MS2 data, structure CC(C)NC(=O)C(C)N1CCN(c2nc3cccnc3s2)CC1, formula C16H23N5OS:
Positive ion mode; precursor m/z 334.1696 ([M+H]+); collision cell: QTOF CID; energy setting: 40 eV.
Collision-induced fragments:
70.066:9% <C4H8N+>
79.054:2% <C6H7+>
94.066:5% <C6H8N+>
96.082:35% <C6H10N+>
137.018:2% <C6H5N2S+>
151.034:4%
152.029:4% <C6H6N3S+>
178.044:99% <C8H8N3S+>
180.041:6%
204.060:100% <C10H10N3S+>
206.056:6%
218.064:3%
247.102:53% <C12H15N4S+>
249.100:4%
Collision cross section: 186.5
